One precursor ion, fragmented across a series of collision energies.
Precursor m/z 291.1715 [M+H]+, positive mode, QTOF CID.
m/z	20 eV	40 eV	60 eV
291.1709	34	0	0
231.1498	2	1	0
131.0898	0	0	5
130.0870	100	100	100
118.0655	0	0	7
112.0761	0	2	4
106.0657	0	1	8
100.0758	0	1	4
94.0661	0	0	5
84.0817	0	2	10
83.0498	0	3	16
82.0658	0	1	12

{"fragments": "130.0870 C6H12NO2+, 83.0498 C5H7O+, 82.0658 C5H8N+", "formula": "C16H22N2O3", "smiles": "c12ccccc1N(C(=O)CN1CC(O)CC1CO)CCC2"}
